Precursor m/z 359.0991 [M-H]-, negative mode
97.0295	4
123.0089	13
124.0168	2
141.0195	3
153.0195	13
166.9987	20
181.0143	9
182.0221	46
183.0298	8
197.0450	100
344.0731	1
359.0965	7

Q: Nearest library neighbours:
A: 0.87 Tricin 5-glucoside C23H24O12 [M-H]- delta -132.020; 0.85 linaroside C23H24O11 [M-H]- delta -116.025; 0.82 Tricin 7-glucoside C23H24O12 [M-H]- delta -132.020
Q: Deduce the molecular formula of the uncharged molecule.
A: C15H20O10
Q: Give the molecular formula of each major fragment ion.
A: 197.0450 C9H9O5-, 182.0221 C8H6O5-, 181.0143 C8H5O5-, 153.0195 C7H5O4-, 123.0089 C6H3O3-
Q: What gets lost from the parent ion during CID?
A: C6H10O5 (an anhydrohexose) to 197.0450
Q: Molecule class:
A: Hydrolyzable tannins
Q: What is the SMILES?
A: COc1cc(C(=O)OC2OC(CO)C(O)C(O)C2O)cc(O)c1OC
Q: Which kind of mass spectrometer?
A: Orbitrap ID-X
Q: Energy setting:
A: merged NCE 15/20/60
